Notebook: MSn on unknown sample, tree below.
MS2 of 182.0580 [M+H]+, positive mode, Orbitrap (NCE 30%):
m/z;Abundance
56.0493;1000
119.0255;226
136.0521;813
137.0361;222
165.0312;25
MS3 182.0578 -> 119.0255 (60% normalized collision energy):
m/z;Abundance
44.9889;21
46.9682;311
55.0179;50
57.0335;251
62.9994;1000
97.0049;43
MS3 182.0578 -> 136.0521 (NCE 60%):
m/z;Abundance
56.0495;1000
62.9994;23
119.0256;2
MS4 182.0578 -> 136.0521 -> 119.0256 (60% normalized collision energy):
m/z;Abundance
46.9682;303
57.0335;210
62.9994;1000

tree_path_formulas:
C5H13NO4P+ -(CH5NO2)-> C4H8O2P+
C5H13NO4P+ -(CH2O2)-> C4H11NO2P+ -(H3N)-> C4H8O2P+
Elemental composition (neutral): C5H12NO4P. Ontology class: Organic acids and derivatives > Carboxylic acids and derivatives > Amino acids, peptides, and analogues. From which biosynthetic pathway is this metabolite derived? Amino acids and Peptides; Small peptides. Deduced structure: CP(=O)(O)CCC(N)C(=O)O. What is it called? Phosphinothricin.
